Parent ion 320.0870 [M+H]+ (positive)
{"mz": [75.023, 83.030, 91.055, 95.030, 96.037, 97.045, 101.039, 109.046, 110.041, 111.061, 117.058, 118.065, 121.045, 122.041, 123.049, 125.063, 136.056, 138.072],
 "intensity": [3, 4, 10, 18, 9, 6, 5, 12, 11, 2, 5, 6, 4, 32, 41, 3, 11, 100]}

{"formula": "C15H14FN3O2S", "fragments": "138.072 C8H9FN+, 136.056 C8H7FN+, 122.041 C7H5FN+, 109.046 C7H6F+, 95.030 C6H4F+", "groups": "aniline nitrogen; sulfonamide; benzene ring; aryl fluoride", "smiles": "CN(CC1=Nc2ccccc2S(=O)(=O)N1)c1ccc(F)cc1", "instrument": "Bruker timsTOF Pro 2", "collision_energy": "60 eV", "ccs": "173.9"}
